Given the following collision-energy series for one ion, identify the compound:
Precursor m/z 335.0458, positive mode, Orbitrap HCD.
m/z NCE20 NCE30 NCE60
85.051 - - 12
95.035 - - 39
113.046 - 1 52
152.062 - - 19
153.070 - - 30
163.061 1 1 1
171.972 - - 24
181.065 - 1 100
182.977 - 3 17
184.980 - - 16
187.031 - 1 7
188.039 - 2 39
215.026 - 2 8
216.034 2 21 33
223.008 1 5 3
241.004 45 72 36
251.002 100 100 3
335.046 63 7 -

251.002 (C13H9Cl2O+) is most intense at low collision energy but is overtaken by 181.065 (C13H9O+) at high collision energy.
adduct: [M+H]+
fragments: 251.002 C13H9Cl2O+, 241.004 C9H7Cl2N4+, 188.039 C12H9Cl+, 182.977 C9H5Cl2+, 181.065 C13H9O+, 171.972 C7H4Cl2N+, 95.035 C3H3N4+, 85.051 C2H5N4+
formula: C15H12Cl2N4O
smiles: Clc1ccc(C2CC(c3ccco3)n3ncnc3N2)cc1Cl
